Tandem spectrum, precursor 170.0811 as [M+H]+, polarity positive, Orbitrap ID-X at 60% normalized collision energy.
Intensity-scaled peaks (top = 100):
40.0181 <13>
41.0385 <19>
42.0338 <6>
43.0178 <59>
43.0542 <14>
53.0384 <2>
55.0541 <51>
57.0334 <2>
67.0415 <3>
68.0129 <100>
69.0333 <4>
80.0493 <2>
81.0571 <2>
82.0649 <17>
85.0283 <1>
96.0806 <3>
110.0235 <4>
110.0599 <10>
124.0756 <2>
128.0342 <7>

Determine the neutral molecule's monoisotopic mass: 169.0739
Which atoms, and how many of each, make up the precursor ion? C8H12NO3+
Assigned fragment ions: 110.0599 C6H8NO+; 82.0649 C5H8N+; 68.0129 C3H2NO+; 43.0542 C3H7+; 41.0385 C3H5+
Which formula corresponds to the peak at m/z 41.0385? C3H5+
Seeing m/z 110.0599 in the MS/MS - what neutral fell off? C2H4O2
Write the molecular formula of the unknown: C8H11NO3
How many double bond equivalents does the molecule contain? 4
Functional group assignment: carboxylic acid
Top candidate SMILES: n1c(C(C)C)oc(C)c1C(=O)O
So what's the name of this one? 2-isopropyl-5-methyloxazole-4-carboxylic acid
